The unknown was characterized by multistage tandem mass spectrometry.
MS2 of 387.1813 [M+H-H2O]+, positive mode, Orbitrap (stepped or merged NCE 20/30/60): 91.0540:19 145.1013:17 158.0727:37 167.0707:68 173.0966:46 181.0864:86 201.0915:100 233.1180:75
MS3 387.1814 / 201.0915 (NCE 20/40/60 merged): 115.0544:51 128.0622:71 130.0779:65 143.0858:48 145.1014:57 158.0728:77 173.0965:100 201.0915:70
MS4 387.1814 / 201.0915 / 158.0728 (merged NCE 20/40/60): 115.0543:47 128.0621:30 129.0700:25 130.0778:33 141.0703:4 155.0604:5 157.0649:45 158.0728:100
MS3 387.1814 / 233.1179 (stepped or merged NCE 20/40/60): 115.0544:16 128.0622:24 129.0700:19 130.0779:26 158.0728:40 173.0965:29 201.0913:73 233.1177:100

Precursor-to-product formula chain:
C22H27O6+, minus C9H14O4 gives C13H13O2+, minus C2H3O gives C11H10O+
C22H27O6+, minus C8H10O3 gives C14H17O3+
Identify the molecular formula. C22H28O7
Structure, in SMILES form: COc1cc(C2OC(c3cc(OC)c(O)c(OC)c3)C(C)C2C)cc(OC)c1O
Name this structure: Fragransin B2
Biological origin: Licaria aurea
